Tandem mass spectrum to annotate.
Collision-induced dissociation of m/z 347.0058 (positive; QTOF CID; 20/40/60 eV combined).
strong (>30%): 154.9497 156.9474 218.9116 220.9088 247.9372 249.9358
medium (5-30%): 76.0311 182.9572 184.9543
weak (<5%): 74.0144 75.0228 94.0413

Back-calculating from [M+H]+, 347.0058 - 1.0073 yields a neutral mass of 345.9985 Da.
The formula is C12H15BrN2O3S (-0.4 ppm, RDBE 6).
Fragment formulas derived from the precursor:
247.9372 C7H7BrNO2S+, loss of C5H9NO
218.9116 C6H4BrO2S+, loss of C6H12N2O
154.9497 C6H4Br+, loss of C6H12N2O3S
94.0413 C6H6O+, loss of C6H10BrN2O2S
76.0311 C6H4+, loss of C6H12BrN2O3S
75.0228 C6H3+, loss of C6H13BrN2O3S
These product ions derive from O=C(CCNS(=O)(=O)c1ccccc1Br)NC1CC1, molecular formula C12H15BrN2O3S.
